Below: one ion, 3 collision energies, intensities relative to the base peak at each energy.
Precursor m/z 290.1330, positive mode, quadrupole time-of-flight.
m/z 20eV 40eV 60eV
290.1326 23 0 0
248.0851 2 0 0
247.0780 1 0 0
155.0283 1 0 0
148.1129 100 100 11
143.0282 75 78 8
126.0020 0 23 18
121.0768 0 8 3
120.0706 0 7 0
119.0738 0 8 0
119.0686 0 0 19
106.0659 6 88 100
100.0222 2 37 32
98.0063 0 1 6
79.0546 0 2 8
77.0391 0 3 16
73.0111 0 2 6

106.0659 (C7H8N+) becomes the base peak at high energy, while 148.1129 (C10H14N+) holds that role at low energy.
ADDUCT	[M+H]+
FRAGMENTS	148.1129 C10H14N+; 143.0282 C5H7N2OS+; 126.0020 C5H4NOS+; 106.0659 C7H8N+; 100.0222 C4H6NS+; 77.0391 C6H5+
FORMULA	C15H19N3OS
SMILES	c1cc(NCCC)ccc1CNC(=O)c1scnc1C
